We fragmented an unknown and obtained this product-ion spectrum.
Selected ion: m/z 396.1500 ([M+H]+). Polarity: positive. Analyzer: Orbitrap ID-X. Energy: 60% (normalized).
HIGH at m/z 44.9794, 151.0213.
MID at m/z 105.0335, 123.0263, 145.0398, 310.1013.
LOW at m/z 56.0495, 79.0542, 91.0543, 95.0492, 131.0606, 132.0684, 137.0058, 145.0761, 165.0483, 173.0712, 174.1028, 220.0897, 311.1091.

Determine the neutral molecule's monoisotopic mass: 395.1416. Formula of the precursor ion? C20H22N5O2S+. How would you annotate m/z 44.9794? CHS+. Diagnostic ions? 105.0335 = benzoyl. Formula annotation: C20H21N5O2S. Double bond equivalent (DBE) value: 13. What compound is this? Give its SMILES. CSc1ccccc1C(=O)N1CCN(c2ccc3nnn(C)c(=O)c3c2)CC1.
